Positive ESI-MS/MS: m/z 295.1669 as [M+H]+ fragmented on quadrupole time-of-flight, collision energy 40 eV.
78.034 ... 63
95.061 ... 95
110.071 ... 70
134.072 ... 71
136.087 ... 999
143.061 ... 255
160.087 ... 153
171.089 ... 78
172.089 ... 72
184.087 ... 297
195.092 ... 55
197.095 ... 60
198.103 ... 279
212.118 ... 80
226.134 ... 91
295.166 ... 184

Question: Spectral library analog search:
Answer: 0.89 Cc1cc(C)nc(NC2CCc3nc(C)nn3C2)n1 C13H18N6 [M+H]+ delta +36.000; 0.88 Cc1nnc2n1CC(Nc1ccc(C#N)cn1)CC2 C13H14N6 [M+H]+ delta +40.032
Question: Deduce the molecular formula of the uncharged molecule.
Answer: C16H18N6
Question: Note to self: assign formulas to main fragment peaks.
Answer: 212.118 C13H14N3+; 198.103 C12H12N3+; 184.087 C11H10N3+; 172.089 C10H10N3+; 160.087 C9H10N3+; 143.061 C9H7N2+; 136.087 C7H10N3+; 95.061 C5H7N2+
Question: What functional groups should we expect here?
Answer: benzene ring
Question: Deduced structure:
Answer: Cc1nc2n(n1)CC(Nc1nc3ccccc3nc1C)CC2
